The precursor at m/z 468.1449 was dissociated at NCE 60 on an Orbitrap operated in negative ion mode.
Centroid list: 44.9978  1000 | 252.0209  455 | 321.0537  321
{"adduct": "[M+HCOO]-", "neutral_mass": "423.1462", "candidate_formulas": "C22H22ClN5O2 (+1.2 ppm), C20H23F6NS (+2.7 ppm), C12H29Cl2FN7O2P (-3.4 ppm); 87 CHNOPSFCl formulas within 5 ppm", "formula": "C22H22ClN5O2", "fragments": "321.0537 C17H10ClN4O-", "class": "Benzodiazepines / 1,4-benzodiazepines", "smiles": "CCNC(=O)CC1N=C(c2ccc(Cl)cc2)c2cc(OC)ccc2-n2c(C)nnc21"}
